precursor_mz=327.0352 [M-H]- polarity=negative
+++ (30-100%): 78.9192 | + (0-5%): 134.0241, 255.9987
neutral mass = 328.0423
formula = C13H17BrN2O3
fragments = 255.9987 C10H11BrNO2-; 78.9192 Br-
diagnostic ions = 78.9192 = bromide
groups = amide, benzene ring, aryl bromide
smiles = CC(C)Oc1cc(Br)cc(C(=O)NCCC(N)=O)c1
name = 3-{[3-bromo-5-(propan-2-yloxy)phenyl]formamido}propanamide
instrument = Bruker timsTOF Pro 2
collision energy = 40 eV
ccs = 174.2
